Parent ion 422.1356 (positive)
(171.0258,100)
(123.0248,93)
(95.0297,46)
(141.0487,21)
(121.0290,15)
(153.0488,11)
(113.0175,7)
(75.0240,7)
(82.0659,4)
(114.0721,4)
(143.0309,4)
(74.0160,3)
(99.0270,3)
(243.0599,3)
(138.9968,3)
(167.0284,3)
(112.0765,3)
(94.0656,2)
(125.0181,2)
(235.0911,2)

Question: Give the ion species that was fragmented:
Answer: [M+H]+
Question: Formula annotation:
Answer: C20H21F2N3O3S
Question: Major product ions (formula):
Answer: 143.0309 C7H5F2O+, 82.0659 C5H8N+
Question: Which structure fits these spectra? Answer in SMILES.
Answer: O=C(Nc1nc(C2CC2)cs1)C1CCCN(C(=O)c2ccccc2OC(F)F)C1
Question: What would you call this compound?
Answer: N-(4-cyclopropyl-1,3-thiazol-2-yl)-1-[2-(difluoromethoxy)benzoyl]piperidine-3-carboxamide
Question: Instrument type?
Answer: Bruker timsTOF Pro 2
Question: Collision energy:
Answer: 60 eV
Question: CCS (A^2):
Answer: 186.4
